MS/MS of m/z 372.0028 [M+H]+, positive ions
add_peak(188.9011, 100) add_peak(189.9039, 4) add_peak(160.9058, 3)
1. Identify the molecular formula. C13H14BrN3O3S
2. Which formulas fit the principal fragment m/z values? 188.9011 C5H2BrOS+; 160.9058 C4H2BrS+
3. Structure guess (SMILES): COC1CC(c2nnc(C)o2)N(C(=O)c2csc(Br)c2)C1
4. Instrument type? Bruker timsTOF Pro 2
5. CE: 40 eV
